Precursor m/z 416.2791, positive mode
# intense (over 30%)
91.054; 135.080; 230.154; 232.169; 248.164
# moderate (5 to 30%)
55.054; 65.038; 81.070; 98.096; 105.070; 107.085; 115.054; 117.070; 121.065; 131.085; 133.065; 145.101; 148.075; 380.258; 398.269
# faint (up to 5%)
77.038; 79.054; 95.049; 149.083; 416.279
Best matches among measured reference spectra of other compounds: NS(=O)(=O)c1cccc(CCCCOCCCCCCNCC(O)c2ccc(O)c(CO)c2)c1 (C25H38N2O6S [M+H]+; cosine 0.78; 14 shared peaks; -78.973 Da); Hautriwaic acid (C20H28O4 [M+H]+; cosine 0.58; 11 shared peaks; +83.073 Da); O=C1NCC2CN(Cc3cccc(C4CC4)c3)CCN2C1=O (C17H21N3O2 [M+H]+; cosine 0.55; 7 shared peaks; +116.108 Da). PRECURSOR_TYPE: [M+H]+. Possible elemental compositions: C25H37NO4 (-1.0 ppm), C26H38FNS (+2.2 ppm), C18H34F5N5 (-3.9 ppm); 18 CHNOPSFCl formulas within 5 ppm. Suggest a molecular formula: C25H37NO4. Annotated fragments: 232.169 C15H22NO+; 230.154 C15H20NO+; 91.054 C7H7+. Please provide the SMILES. OCc1cc(C(O)CNCCCCCCOCCCCc2ccccc2)ccc1O. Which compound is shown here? salmeterol. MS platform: Orbitrap ID-X, MSn scans merged into one pseudo-MS2. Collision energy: NCE 20/30/40/60 merged.
